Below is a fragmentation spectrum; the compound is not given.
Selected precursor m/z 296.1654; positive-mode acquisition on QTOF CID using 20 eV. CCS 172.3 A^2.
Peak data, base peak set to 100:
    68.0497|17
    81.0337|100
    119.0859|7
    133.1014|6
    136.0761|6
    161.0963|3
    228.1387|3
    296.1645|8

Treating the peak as [M+H]+ leaves a neutral of 296.1654 - 1.0073 = 295.1581 Da.
Note: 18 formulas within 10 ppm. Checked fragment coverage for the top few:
C16H22FNO3 -0.8 ppm, 98%
C19H21NO2 +3.0 ppm, 100%
C12H18FN7O +8.3 ppm, 100%
Fragment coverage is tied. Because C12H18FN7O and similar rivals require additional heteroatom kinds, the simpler C19H21NO2 is chosen (+3.0 ppm; RDBE 10).
With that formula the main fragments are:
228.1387 C15H18NO+, loss of C4H4O
161.0963 C11H13O+, loss of C8H9NO
136.0761 C8H10NO+, loss of C11H12O
133.1014 C10H13+, loss of C9H9NO2
119.0859 C9H11+, loss of C10H11NO2
81.0337 C5H5O+, loss of C14H17NO
68.0497 C4H6N+, loss of C15H16O2
Fragment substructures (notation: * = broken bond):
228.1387 *CN(CC#C)C(=O)CCc1ccc(CC)cc1
161.0963 *C(=O)CCc1ccc(CC)cc1
136.0761 *N(CC#C)Cc1ccco1
133.1014 *CCc1ccc(CC)cc1
The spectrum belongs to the C19H21NO2 compound C#CCN(Cc1ccco1)C(=O)CCc1ccc(CC)cc1.
